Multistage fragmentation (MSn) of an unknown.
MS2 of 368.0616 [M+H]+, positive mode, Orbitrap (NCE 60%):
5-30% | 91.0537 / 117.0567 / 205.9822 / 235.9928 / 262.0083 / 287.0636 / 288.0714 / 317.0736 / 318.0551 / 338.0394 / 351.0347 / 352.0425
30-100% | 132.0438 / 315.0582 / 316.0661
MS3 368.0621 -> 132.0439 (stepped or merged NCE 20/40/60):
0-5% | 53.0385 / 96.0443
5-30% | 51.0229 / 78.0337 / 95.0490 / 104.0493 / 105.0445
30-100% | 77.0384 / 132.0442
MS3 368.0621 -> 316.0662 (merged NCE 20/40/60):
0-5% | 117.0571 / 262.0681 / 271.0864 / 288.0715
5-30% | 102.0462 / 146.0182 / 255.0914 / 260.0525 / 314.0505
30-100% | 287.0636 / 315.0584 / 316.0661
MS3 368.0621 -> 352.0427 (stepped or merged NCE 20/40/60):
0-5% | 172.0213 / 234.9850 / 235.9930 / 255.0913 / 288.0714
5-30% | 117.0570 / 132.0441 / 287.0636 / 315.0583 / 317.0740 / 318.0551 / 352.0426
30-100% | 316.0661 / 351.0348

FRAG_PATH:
C19H15ClN3OS+ -(H2N)-> C19H13ClN2OS+
What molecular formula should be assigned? C19H14ClN3OS. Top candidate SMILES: Nn1c(Cc2ccccc2)nc2scc(-c3ccc(Cl)cc3)c2c1=O.
